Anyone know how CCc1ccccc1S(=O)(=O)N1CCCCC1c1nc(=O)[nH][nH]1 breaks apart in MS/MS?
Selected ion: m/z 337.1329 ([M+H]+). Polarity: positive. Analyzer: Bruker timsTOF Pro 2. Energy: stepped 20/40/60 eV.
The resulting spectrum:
77.039	8	C6H5+
79.055	10	C6H7+
103.055	10	C8H7+
105.070	61	C8H9+
152.082	8	C7H10N3O+
169.032	8	C8H9O2S+
252.106	100	C13H18NO2S+
337.133	68	C15H21N4O3S+
